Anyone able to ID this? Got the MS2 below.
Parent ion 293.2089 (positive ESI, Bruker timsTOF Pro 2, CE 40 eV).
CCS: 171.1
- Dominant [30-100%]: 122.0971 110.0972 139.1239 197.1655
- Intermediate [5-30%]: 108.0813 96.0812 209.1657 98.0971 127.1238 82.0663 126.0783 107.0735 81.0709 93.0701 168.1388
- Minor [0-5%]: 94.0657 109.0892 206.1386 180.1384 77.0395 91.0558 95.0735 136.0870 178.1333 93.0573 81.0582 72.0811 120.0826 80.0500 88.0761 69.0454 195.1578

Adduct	[M+H]+
Formula	C14H24N6O
Smiles	n1(C)nnc(CN2CCC3(CC2)CC3NC(=O)C(C)C)n1
